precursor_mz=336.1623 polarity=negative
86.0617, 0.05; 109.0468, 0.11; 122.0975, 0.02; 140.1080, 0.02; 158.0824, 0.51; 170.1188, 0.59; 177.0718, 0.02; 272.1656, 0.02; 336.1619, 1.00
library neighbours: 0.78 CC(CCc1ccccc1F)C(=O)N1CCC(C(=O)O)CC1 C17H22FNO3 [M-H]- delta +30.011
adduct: [M-H]-
candidate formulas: C18H24FNO4 (+1.9 ppm), C8H22F3N7O4 (+3.1 ppm), C10H23N7O6 (-4.2 ppm), C13H25ClFN5O2 (+4.4 ppm), C14H20FN7O2 (+9.9 ppm); 34 CHNOPSFCl formulas within 10 ppm
formula: C18H24FNO4
fragments: 170.1188 C9H16NO2-; 158.0824 C7H12NO3-; 109.0468 C7H6F-; 86.0617 C4H8NO-
smiles: c1ccc(F)c(CCC(C)C(=O)N(CC(=O)O)C2CCOCC2)c1
name: 2-[4-(2-fluorophenyl)-2-methyl-N-(oxan-4-yl)butanamido]acetic acid
instrument: Bruker timsTOF Pro 2
collision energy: 20 eV
ccs: 181.8
